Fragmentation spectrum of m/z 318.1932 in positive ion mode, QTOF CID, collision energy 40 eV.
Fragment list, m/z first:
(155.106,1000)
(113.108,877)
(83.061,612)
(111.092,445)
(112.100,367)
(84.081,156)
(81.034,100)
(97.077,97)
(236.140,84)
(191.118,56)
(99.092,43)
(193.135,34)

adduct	[M+H]+
formula	C16H23N5O2
smiles	CCN1CCN(C(=O)NCc2ccoc2)CC1c1nccn1C
